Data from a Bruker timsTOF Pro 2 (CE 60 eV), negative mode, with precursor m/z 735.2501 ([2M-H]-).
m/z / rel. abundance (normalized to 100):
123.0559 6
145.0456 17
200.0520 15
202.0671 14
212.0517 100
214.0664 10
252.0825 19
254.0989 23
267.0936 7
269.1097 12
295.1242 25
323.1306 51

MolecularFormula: C19H17FN4O3. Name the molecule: 1-[1-(4-fluoronaphthalene-1-carbonyl)piperidin-3-yl]-1H-1,2,3-triazole-4-carboxylic acid. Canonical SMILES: O=C(O)c1cn(C2CCCN(C(=O)c3ccc(F)c4ccccc34)C2)nn1.
